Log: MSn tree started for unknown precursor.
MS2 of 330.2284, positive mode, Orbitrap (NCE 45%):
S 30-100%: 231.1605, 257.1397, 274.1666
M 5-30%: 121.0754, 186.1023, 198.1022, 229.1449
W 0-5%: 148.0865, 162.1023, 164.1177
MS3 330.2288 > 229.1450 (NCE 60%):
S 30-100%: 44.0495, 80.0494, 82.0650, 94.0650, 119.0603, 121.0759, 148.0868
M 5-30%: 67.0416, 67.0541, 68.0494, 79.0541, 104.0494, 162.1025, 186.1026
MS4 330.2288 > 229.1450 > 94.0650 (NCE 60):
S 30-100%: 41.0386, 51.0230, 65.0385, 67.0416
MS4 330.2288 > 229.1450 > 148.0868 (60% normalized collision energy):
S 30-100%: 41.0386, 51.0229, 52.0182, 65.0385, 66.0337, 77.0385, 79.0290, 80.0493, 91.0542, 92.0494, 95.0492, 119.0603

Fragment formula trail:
C18H28N5O+ -(C5H11NO)-> C13H17N4+ -(C7H9N3)-> C6H8N+
C18H28N5O+ -(C5H11NO)-> C13H17N4+ -(C5H7N)-> C8H10N3+
Q: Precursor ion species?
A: [M+H]+
Q: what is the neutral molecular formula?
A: C18H27N5O
Q: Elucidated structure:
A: CC(C)(C)NC(=O)N1CC2CN(c3ccc(C4CC4)nn3)CC2C1
